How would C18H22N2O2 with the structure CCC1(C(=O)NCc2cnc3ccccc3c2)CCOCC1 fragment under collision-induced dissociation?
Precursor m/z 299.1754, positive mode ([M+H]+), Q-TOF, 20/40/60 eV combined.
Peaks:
strong (>30%): 142.066 [C10H8N+] 299.176 [C18H23N2O2+]
medium (5-30%): 95.086 [C7H11+] 113.097 [C7H13O+] 115.055 130.066 [C9H8N+] 157.077 [C10H9N2+] 159.093 [C10H11N2+]
weak (<5%): 144.080 [C10H10N+]
CCS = 173.8
